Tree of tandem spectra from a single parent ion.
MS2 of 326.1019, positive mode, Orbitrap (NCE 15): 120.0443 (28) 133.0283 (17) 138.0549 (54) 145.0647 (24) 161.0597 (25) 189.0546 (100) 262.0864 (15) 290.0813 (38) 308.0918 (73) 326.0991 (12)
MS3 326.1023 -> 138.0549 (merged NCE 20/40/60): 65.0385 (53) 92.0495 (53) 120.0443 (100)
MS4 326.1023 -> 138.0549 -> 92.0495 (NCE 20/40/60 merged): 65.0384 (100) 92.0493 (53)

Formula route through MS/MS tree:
C18H16NO5+ -(C11H8O3)-> C7H8NO2+ -(CH2O2)-> C6H6N+
Which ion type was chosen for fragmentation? [M+H]+. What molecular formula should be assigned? C18H15NO5. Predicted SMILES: CC1(C(=O)Nc2ccccc2C(=O)O)Cc2ccccc2C(=O)O1.
